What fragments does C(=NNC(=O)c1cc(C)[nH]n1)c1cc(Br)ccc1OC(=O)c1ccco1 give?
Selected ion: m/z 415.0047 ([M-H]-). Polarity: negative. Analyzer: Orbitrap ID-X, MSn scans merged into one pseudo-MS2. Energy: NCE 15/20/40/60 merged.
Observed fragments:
strong (>30%): 306.970 195.940 106.040 78.919 41.998
medium (5-30%): 110.024 81.045 78.035
